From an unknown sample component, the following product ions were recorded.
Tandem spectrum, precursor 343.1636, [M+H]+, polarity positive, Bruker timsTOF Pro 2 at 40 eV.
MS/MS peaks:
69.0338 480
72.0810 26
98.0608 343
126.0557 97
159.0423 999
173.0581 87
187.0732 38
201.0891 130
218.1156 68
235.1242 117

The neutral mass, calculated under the [M+H]+ assumption, is 343.1636 - 1.0073 = 342.1563 Da.
Within 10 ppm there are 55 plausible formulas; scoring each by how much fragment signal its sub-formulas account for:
C12H19FN8O3 -0.3 ppm, 98%
C17H21F3N2O2 +2.4 ppm, 100%
C11H26N4O6S -2.9 ppm, 96%
C11H23FN4O7 +3.6 ppm, 100%
C19H22N2O4 -4.8 ppm, 100%
The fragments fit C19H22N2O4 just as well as C17H21F3N2O2, but the true formula is C17H21F3N2O2 (+2.4 ppm, RDBE 7).
With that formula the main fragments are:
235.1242 C13H16FN2O+, loss of C4H6F2O
218.1156 C11H15F3N+, loss of C6H7NO2
201.0891 C11H12F3+, loss of C6H10N2O2
173.0581 C9H8F3+, loss of C8H14N2O2
126.0557 C6H8NO2+, loss of C11H14F3N
98.0608 C5H8NO+, loss of C12H14F3NO
69.0338 C4H5O+, loss of C13H17F3N2O
Possible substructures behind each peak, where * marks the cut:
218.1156 *NCC(C)(C)c1cccc(C(F)(F)F)c1
201.0891 *CC(C)(C)c1cccc(C(F)(F)F)c1
126.0557 *C(=O)CNC(=O)C1CC1
98.0608 *CNC(=O)C1CC1
Result: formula C17H21F3N2O2, SMILES C(=O)(NCC(=O)NCC(C)(C)c1cccc(C(F)(F)F)c1)C1CC1
